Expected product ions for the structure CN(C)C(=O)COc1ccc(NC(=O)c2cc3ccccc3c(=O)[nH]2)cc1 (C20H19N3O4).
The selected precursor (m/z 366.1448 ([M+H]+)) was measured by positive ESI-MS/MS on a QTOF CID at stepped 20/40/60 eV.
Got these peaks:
strong (>30%): 144.0451 [C9H6NO+] 172.0399 [C10H6NO2+] 366.1458 [C20H20N3O4+]
medium (5-30%): 89.0391 [C7H5+] 117.0339 [C8H5O+] 348.1347 [C20H18N3O3+]
weak (<5%): 108.0447 [C6H6NO+] 280.0850 321.0875 [C18H13N2O4+]
